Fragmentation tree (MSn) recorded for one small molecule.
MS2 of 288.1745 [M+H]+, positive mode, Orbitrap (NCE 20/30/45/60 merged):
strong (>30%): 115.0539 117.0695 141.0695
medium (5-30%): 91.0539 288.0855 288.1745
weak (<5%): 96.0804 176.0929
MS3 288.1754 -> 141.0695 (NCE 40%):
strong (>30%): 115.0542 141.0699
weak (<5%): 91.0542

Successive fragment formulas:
C21H22N+ -(C10H13N)-> C11H9+
{"formula": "C21H21N", "smiles": "CN(CC=Cc1ccccc1)Cc1cccc2ccccc12", "name": "Naftifine"}
